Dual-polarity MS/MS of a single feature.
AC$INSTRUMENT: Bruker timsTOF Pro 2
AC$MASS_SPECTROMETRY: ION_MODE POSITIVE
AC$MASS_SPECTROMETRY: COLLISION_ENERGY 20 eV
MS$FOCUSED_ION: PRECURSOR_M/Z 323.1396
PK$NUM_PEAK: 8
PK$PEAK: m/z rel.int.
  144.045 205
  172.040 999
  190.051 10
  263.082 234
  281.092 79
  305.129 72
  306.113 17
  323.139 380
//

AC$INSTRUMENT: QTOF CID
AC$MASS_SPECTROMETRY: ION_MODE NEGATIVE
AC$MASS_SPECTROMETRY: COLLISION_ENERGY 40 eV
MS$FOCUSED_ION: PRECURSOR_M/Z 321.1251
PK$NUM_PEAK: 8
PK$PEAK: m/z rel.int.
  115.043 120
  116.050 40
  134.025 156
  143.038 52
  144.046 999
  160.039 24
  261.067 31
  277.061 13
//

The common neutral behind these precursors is 322.1323 from 323.1396 as [M+H]+, 322.1324 from 321.1251 as [M-H]-.
Formula	C19H18N2O3
Fragments	from the [M+H]+ precursor, 305.129 C19H17N2O2+; 281.092 C16H13N2O3+; 263.082 C16H11N2O2+; 172.040 C10H6NO2+; 144.045 C9H6NO+
Smiles	CCCOc1ccccc1NC(=O)c1cc2ccccc2c(=O)[nH]1
Name	1-oxo-N-(2-propoxyphenyl)-1,2-dihydroisoquinoline-3-carboxamide
